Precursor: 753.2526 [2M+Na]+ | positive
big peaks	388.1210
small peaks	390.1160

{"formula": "C19H19N5OS", "fragments": "388.1210 C19H19N5NaOS+", "instrument": "Bruker timsTOF Pro 2", "collision_energy": "40 eV", "ccs": "282.4"}
